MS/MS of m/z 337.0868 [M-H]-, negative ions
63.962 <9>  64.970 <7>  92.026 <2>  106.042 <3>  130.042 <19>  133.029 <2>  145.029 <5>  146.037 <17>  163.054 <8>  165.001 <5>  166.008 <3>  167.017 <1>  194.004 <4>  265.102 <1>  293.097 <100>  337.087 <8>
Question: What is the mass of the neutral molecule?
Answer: 338.0936
Question: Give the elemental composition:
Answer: C15H18N2O5S
Question: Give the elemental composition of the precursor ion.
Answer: C15H17N2O5S-
Question: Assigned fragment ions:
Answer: 293.097 C14H17N2O3S-, 146.037 C9H6O2-, 130.042 C9H6O-
Question: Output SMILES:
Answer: Cc1c(C(=O)O)oc2ccc(S(=O)(=O)N3CCN(C)CC3)cc12
Question: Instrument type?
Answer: Orbitrap ID-X
Question: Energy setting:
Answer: NCE 15/20/60 merged
